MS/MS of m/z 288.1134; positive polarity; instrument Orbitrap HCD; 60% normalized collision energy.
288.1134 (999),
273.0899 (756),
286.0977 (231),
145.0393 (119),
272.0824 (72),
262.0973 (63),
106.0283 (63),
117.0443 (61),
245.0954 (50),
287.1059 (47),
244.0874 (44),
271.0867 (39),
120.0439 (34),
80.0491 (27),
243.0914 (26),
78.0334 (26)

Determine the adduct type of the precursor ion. [M+H]+. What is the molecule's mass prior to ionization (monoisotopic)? 287.1059. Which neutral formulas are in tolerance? C7H18FN5O4S (-0.8 ppm), C18H13N3O (+0.9 ppm), C10H23ClNO4P (+2.8 ppm), C15H14FN3O2 (-3.1 ppm), C16H18NO2P (-4.8 ppm); 16 CHNOPSFCl formulas within 5 ppm. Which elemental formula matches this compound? C18H13N3O. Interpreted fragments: 287.1059 C18H13N3O+, 273.0899 C17H11N3O+, 272.0824 C17H10N3O+, 271.0867 C18H11N2O+, 262.0973 C16H12N3O+, 244.0874 C16H10N3+, 145.0393 C8H5N2O+, 117.0443 C7H5N2+. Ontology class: Indoles and derivatives. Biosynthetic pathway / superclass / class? Alkaloids; Tryptophan alkaloids; Carboline alkaloids. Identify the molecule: Parvine. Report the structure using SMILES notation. O=c1c2cnccc2cc2n1CCc1c-2[nH]c2ccccc12. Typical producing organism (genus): Sarcocephalus.
